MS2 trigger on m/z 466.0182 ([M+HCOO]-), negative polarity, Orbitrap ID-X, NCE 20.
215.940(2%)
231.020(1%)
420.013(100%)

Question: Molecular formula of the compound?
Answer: C15H14F3N3O2S3
Question: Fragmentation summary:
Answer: 420.013 C15H13F3N3O2S3-
Question: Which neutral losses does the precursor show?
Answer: CH2O2 (formic acid from the adduct) to 420.013
Question: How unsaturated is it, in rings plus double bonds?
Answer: 9
Question: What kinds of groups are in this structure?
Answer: sulfonamide; thiophene; pyrazole; trifluoromethyl
Question: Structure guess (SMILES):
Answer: c1(S(=O)(=O)NCCc2cccs2)cc(-c2cc(C(F)(F)F)[nH]n2)sc1C
Question: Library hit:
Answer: 2-METHYL-N-[2-(THIOPHEN-2-YL)ETHYL]-5-[5-(TRIFLUOROMETHYL)-1H-PYRAZOL-3-YL]THIOPHENE-3-SULFONAMIDE
